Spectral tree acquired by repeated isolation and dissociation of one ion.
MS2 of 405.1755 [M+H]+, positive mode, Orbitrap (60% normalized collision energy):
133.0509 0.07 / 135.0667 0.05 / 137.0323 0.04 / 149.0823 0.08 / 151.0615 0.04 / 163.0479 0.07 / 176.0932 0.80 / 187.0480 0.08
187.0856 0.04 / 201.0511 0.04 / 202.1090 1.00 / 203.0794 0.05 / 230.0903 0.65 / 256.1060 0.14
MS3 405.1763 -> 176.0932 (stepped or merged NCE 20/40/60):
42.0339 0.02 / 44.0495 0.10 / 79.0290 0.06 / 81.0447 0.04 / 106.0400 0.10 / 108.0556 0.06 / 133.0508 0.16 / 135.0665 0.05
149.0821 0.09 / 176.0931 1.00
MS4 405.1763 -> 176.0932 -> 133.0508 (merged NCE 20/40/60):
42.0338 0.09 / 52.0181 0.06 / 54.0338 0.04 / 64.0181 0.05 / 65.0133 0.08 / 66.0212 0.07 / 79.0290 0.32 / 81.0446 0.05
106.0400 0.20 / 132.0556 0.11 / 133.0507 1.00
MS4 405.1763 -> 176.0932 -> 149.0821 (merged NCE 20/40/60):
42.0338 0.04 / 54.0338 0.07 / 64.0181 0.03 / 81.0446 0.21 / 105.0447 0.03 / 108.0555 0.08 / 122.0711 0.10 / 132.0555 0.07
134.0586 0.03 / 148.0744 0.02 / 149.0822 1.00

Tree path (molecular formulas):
C18H20F3N8+ -(C10H10F3N3)-> C8H10N5+ -(C2H5N)-> C6H5N4+
C18H20F3N8+ -(C10H10F3N3)-> C8H10N5+ -(CHN)-> C7H9N4+
Formula: C18H19F3N8
Smiles: Cn1cnc2c(N3CCN(c4cc(C(F)(F)F)nc(C5CC5)n4)CC3)ncnc21
